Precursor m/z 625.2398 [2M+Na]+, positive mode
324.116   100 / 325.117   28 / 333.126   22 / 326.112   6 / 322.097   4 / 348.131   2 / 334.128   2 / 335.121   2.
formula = C16H19N3OS
instrument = Bruker timsTOF Pro 2
collision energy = 20 eV
ccs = 249.6
